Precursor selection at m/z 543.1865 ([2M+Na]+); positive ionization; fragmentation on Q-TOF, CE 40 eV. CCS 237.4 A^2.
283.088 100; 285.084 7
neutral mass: 260.0983
formula: C14H16N2OS
precursor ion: C28H32N4NaO2S2+
